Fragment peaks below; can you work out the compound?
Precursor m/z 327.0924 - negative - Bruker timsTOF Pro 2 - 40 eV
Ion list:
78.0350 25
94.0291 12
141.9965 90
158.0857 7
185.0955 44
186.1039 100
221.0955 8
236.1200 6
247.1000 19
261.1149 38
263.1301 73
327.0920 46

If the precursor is [M-H]-, then M = 327.0924 + 1.0073 = 328.0997 Da.
The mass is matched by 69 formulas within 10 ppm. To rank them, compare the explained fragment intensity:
C16H16N4O2S +0.9 ppm, 100%
C13H17FN4O3S -2.6 ppm, 100%
C14H21N2O3PS -4.2 ppm, 100%
C10H19Cl2FN6O +4.7 ppm, 81%
Candidate C16H16N4O2S preferred (+0.9 ppm, RDBE 11); candidates such as C13H17FN4O3S achieve the same coverage only with more heteroatom kinds.
With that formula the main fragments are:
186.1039 C11H12N3-, loss of C5H3NO2S
158.0857 C10H10N2-, loss of C6H5N2O2S
141.9965 C5H4NO2S-, loss of C11H11N3
78.0350 C5H4N-, loss of C11H11N3O2S
Suggested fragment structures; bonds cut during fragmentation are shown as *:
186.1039 *Nc1cccc(-c2nc(C)c(C)[nH]2)c1
141.9965 *S(=O)(=O)c1cccnc1
78.0350 *c1cccnc1
Solution: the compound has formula C16H16N4O2S and SMILES N(c1cccc(-c2nc(C)c(C)[nH]2)c1)S(=O)(=O)c1cccnc1.
